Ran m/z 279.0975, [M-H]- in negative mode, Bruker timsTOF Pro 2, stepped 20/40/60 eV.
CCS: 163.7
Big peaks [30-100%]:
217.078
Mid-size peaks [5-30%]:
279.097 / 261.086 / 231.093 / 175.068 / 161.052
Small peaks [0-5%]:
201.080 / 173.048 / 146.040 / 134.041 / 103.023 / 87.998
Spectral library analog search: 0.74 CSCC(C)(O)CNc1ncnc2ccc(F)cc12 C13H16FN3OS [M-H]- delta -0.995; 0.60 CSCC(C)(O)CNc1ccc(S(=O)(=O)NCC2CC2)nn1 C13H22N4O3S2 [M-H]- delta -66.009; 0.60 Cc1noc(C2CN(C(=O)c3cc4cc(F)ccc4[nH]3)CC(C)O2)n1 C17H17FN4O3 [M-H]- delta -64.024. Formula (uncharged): C14H17FN2OS. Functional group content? alcohol, thioether, benzene ring, pyridine, aryl fluoride. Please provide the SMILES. CSCC(C)(O)CNc1ccc2ccc(F)cc2n1.
